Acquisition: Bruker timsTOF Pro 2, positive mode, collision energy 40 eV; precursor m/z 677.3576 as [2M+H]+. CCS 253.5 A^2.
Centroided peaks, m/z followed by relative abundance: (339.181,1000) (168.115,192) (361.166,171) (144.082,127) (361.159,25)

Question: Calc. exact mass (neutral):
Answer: 338.1743
Question: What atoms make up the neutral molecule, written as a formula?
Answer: C19H22N4O2
Question: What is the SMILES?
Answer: Cc1nc(C2CCCN(C(=O)Cc3cn(C)c4ccccc34)C2)no1
